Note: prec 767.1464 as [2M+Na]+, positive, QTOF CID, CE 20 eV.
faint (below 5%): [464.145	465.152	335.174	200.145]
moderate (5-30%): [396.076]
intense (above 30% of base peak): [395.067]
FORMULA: C18H16N2O5S
PRECURSOR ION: C36H32N4NaO10S2+
